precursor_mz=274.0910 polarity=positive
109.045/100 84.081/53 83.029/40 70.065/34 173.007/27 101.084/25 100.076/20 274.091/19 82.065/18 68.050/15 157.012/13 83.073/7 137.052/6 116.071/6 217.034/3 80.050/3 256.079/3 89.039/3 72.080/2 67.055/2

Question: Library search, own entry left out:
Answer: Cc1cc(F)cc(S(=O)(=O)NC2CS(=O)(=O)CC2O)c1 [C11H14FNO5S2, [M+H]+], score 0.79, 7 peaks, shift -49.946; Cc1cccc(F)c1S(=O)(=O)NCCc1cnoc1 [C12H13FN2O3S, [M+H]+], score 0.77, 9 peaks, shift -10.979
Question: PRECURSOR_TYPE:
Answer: [M+H]+
Question: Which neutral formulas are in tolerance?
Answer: C12H16FNO3S (+0.8 ppm), C12H14ClF2N3 (-2.6 ppm), C7H11F4N5O2 (-4.3 ppm); 28 CHNOPSFCl formulas within 10 ppm
Question: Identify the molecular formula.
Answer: C12H16FNO3S
Question: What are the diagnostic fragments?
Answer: 109.045 = fluorobenzyl
Question: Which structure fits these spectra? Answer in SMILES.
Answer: Cc1cc(S(=O)(=O)N(CCO)C2CC2)ccc1F
Question: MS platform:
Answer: Bruker timsTOF Pro 2
Question: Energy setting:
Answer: stepped 20/40/60 eV
Question: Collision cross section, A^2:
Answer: 155.0
